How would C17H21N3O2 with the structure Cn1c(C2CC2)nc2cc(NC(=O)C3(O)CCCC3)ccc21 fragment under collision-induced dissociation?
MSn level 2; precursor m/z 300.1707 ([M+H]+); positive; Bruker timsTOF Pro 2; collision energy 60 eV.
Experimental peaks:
strong (>30%): 157.0746 172.0878 [C10H10N3+] 173.0598 174.0674 [C9H8N3O+] 187.1112 210.1034 [C13H12N3+] 214.0982 [C12H12N3O+]
medium (5-30%): 95.0498 [C6H7O+] 146.0737 [C8H8N3+] 147.0797 171.0896 172.0514 [C9H6N3O+] 184.0874 [C11H10N3+] 188.1179 [C11H14N3+] 198.0667 [C11H8N3O+] 199.0742 238.1342 [C15H16N3+] 254.1654 [C16H20N3+]
Ion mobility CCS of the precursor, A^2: 179.8
